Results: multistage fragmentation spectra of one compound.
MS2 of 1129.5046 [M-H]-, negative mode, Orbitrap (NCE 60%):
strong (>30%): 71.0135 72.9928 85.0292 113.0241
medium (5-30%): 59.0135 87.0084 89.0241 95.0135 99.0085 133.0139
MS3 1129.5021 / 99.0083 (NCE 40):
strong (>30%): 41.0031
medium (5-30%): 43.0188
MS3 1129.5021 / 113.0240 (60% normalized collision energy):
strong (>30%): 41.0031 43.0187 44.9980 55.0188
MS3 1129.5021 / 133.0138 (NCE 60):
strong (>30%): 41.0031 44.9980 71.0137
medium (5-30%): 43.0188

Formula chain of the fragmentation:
C54H81O25-, minus C50H78O22 gives C4H3O3-
C54H81O25-, minus C49H76O22 gives C5H5O3-
C54H81O25-, minus C50H76O20 gives C4H5O5-
Q: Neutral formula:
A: C54H82O25
Q: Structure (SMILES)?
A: CC1OC(OC2C(OC3C(OC4C(OC5CCC6(C)C(CCC7(C)C6CC=C6C8CC(C)(C(=O)O)CCC8(C)CCC67C)C5(C)C)OC(C(=O)O)C(O)C4O)OC(C(=O)O)C(O)C3O)OC(C(=O)O)C(O)C2O)C(O)C(O)C1O
